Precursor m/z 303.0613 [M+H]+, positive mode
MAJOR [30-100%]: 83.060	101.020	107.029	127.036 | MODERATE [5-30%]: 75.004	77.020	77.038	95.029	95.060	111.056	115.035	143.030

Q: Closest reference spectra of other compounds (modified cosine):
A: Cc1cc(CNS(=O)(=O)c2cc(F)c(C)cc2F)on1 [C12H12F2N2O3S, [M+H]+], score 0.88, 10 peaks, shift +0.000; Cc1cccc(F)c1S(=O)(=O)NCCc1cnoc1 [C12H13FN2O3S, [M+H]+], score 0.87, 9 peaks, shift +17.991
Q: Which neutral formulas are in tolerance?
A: C14H10N2O6 (+0.5 ppm), C12H12F2N2O3S (+1.2 ppm), C15H11FN2O2S (+5.0 ppm), C12H15ClF4S (+7.0 ppm), C8H14ClF2N4O2P (+9.7 ppm); 67 CHNOPSFCl formulas within 10 ppm
Q: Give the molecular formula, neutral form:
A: C12H12F2N2O3S
Q: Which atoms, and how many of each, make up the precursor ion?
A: C12H13F2N2O3S+
Q: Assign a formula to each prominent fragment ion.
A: 127.036 C7H5F2+; 115.035 C6H5F2+; 111.056 C5H7N2O+; 107.029 C7H4F+; 95.060 C5H7N2+; 95.029 C6H4F+; 83.060 C4H7N2+; 77.038 C6H5+
Q: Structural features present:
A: sulfonamide; benzene ring; aryl fluoride
Q: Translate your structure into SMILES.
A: O=S(=O)(NCCc1cnoc1)c1ccc(C)c(F)c1F
Q: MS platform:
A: Bruker timsTOF Pro 2
Q: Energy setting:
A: 60 eV
Q: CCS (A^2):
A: 165.1
